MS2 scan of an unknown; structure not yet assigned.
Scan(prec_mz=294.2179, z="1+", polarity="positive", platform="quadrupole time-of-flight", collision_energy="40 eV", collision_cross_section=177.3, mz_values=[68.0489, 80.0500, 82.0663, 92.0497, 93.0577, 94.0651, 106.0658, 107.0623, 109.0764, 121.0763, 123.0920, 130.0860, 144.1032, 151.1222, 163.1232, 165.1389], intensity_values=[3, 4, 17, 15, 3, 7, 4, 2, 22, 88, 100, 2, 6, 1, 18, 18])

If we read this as [M+H]+, the neutral should be 294.2179 - 1.0073 = 293.2106 Da.
Note: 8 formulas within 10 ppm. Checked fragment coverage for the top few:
C16H27N3O2 +1.0 ppm, 90%
C11H28ClN7 +3.9 ppm, 1%
C9H24FN9O +6.3 ppm, 14%
Fragment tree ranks C16H27N3O2 first (+1.0 ppm, RDBE 5).
So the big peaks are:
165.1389 C10H17N2+, loss of C6H11NO2
163.1232 C10H15N2+, loss of C6H13NO2
144.1032 C7H14NO2+, loss of C9H14N2
123.0920 C7H11N2+, loss of C9H17NO2
121.0763 C7H9N2+, loss of C9H19NO2
109.0764 C6H9N2+, loss of C10H19NO2
94.0651 C6H8N+, loss of C10H20N2O2
92.0497 C6H6N+, loss of C10H22N2O2
82.0663 C5H8N+, loss of C11H20N2O2
Structural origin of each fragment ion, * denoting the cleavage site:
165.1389 *Cc1ccc(N(C)C(C)C)nc1
163.1232 *Cc1ccc(N(C)C(C)C)nc1
144.1032 *CN1CC(OC)CC1CO
123.0920 *Cc1ccc(N(*)C)nc1
Structure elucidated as COC1CC(CO)N(Cc2ccc(N(C)C(C)C)nc2)C1; its formula is C16H27N3O2.
